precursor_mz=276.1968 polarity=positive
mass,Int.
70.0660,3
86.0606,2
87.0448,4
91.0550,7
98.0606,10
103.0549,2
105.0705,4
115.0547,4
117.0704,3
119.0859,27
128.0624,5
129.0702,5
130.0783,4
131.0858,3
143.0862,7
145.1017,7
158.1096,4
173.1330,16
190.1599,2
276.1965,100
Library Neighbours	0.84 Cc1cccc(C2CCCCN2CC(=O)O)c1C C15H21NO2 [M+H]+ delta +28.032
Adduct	[M+H]+
Neutral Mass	275.1885
Candidate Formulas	C10H25N7S (+1.1 ppm), C17H25NO2 (+3.6 ppm), C10H22FN7O (+9.2 ppm); 7 CHNOPSFCl formulas within 10 ppm
Formula	C17H25NO2
Diagnostic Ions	91.0550 = benzyl/tropylium
Rdbe	6
Smiles	c1ccc(C)c(C)c1C1CCCCN1CCCC(=O)O
Name	4-[2-(2,3-dimethylphenyl)piperidin-1-yl]butanoic acid
Instrument	Bruker timsTOF Pro 2
Collision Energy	20/40/60 eV combined
